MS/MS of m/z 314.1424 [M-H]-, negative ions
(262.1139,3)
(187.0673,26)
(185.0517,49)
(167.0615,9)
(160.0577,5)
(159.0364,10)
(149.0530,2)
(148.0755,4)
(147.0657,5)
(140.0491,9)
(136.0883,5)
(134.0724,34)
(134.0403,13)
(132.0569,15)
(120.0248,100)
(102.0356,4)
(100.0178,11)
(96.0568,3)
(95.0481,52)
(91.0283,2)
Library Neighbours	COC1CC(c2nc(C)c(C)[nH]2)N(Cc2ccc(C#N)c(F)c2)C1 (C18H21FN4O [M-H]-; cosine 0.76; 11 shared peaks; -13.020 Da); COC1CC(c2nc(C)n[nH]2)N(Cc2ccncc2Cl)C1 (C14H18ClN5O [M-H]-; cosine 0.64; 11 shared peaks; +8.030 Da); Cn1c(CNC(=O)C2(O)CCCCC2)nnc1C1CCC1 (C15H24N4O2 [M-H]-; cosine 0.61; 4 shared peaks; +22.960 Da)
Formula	C16H18FN5O
Fragments	185.0517 C11H6FN2-; 120.0248 C7H3FN-; 95.0481 C6H7O-
Smiles	COC1CC(c2nc(C)n[nH]2)N(Cc2ccc(C#N)c(F)c2)C1
Instrument	Bruker timsTOF Pro 2
Collision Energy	40 eV
Ccs	187.7
